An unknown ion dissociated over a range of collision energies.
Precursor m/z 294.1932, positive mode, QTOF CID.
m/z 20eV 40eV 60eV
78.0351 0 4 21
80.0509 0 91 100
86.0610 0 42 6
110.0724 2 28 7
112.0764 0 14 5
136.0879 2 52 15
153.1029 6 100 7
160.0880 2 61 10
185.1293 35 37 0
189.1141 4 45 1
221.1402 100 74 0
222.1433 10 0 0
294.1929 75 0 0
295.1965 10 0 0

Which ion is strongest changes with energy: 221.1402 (C11H17N4O+) at the low end, 80.0509 (C5H6N+) at the high end.
1. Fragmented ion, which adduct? [M+H]+
2. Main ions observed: 221.1402 C11H17N4O+, 189.1141 C10H13N4+, 185.1293 C9H17N2O2+, 160.0880 C9H10N3+, 153.1029 C8H13N2O+, 136.0879 C7H10N3+, 112.0764 C6H10NO+, 110.0724 C5H8N3+
3. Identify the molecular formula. C14H23N5O2
4. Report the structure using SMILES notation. CCNC(=O)CN1CC(OC)CC1c1nc(C2CC2)n[nH]1
